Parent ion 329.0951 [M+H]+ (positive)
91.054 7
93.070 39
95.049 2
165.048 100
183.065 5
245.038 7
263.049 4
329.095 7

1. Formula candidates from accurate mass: C14H20ClF3OS (+0.8 ppm), C17H16N2O3S (-1.0 ppm), C11H15F3N2O6 (-1.2 ppm), C12H19F3N2OS2 (-3.9 ppm); 41 CHNOPSFCl formulas within 5 ppm
2. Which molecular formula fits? C17H16N2O3S
3. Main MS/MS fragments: 245.038 C12H9N2O2S+; 165.048 C8H9N2S+; 93.070 C7H9+; 91.054 C7H7+
4. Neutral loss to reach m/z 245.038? C5H8O
5. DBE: 11
6. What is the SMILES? Cc1ccc2nc(NC(=O)C3C4CC5OC(=O)C3C5C4)sc2c1
7. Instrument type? Orbitrap ID-X
8. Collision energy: NCE 45
